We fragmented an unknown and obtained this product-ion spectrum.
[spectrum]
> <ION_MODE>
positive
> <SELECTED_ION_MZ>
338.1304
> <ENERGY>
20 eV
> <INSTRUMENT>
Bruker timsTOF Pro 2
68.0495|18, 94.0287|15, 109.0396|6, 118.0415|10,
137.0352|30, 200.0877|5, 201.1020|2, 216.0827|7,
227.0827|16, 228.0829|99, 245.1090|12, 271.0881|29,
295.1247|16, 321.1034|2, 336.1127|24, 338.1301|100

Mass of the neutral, [M+H]+ basis: 338.1304 - 1.0073 = 337.1231 Da
formula_candidates=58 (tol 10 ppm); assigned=C19H16FN3O2; error=+1.4 ppm; rdbe=13
Peak-by-peak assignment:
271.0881 C15H12FN2O2+, loss of C4H5N
228.0829 C14H11FNO+, loss of C5H6N2O
227.0827 C13H11N2O2+, loss of C6H6FN
94.0287 C5H4NO+, loss of C14H13FN2O
68.0495 C4H6N+, loss of C15H11FN2O2
So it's O=C(Nc1ccc(F)cc1)c1ccc(CNC(=O)c2ccc[nH]2)cc1, which fits C19H16FN3O2.
